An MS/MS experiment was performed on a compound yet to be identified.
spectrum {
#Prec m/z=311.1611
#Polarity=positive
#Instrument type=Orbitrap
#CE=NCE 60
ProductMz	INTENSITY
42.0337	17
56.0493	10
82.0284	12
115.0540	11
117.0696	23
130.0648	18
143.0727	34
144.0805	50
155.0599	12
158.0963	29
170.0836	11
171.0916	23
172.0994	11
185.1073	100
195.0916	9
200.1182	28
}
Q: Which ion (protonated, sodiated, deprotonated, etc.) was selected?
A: [M+H]+
Q: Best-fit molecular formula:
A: C16H18N6O
Q: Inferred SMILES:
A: Cn1cc(-c2ccc(CCNC(=O)c3cn(C)nn3)cc2)cn1
